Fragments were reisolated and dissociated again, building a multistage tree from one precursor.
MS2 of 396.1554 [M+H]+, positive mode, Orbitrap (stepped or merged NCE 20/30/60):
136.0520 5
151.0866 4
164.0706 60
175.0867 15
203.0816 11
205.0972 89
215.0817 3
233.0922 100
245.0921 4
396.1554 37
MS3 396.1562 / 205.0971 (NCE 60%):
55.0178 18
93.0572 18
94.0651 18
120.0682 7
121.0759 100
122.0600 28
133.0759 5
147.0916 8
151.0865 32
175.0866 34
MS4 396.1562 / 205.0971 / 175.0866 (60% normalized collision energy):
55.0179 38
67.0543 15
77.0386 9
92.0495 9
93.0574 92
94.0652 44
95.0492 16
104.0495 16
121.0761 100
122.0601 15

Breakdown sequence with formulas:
C21H22N3O5+, minus C10H9NO3 gives C11H13N2O2+, minus CH2O gives C10H11N2O+
FORMULA: C21H21N3O5
SMILES: O=C(Nc1cnc2c(c1)COCC2)C1CC(=O)N(c2ccc3c(c2)OCCO3)C1
